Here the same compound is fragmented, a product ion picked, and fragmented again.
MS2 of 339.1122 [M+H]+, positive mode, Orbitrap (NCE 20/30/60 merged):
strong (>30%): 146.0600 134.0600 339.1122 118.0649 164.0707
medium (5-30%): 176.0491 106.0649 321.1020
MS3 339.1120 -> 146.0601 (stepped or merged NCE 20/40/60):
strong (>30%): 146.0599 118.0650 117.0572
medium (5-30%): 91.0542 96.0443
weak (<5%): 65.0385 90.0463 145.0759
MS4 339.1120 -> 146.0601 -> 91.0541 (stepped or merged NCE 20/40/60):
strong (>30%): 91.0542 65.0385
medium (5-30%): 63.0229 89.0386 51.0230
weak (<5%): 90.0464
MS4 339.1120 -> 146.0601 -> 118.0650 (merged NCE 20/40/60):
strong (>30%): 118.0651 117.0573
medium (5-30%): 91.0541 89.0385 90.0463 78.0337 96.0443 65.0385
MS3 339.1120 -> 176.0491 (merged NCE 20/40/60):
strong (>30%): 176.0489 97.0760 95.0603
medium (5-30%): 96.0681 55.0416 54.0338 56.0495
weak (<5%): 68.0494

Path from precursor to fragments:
C14H19N4O4S+ -(C5H11N3O3S)-> C9H8NO+ -(C2HNO)-> C7H7+
C14H19N4O4S+ -(C5H11N3O3S)-> C9H8NO+ -(CO)-> C8H8N+
C14H19N4O4S+ -(C9H9NO2)-> C5H10N3O2S+
{"formula": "C14H18N4O4S", "smiles": "Cc1cnn(C)c1S(=O)(=O)NCC(Cc1ccccn1)C(=O)O"}
